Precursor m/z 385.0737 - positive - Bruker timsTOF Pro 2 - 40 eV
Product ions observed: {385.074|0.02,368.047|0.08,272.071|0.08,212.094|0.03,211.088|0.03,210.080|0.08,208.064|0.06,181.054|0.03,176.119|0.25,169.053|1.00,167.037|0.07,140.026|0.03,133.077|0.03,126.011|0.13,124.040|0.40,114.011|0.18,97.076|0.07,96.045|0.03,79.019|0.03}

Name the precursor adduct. [M+H]+
Mass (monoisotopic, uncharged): 384.0659
Proposed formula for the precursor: C15H18ClN4O4S+
Exercise: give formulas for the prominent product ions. 368.047 C15H15ClN3O4S+; 272.071 C10H14N3O4S+; 176.119 C10H14N3+; 140.026 C7H7ClN+; 126.011 C6H5ClN+; 97.076 C5H9N2+; 79.019 C5H3O+
Interpret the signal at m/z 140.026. C7H7ClN+
Name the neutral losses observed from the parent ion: H3N (ammonia) to 368.047
Best-fit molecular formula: C15H17ClN4O4S
Calc. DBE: 9
What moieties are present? amide, tertiary amine, sulfonamide, pyridine, piperazine, furan, aryl chloride
In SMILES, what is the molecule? NC(=O)c1ccc(S(=O)(=O)N2CCN(Cc3ccncc3Cl)CC2)o1
